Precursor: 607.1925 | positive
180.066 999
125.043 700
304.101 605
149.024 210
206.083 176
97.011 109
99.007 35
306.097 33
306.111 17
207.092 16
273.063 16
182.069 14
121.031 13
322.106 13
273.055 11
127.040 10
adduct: [2M+H]+
formula: C16H17NO3S
fragments: 304.101 C16H18NO3S+; 180.066 C9H10NO3+; 125.043 C7H9S+
smiles: CC(Cc1ccsc1)N(C)C(=O)c1cccc(C(=O)O)c1
instrument: Bruker timsTOF Pro 2
collision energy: 40 eV
ccs: 231.7
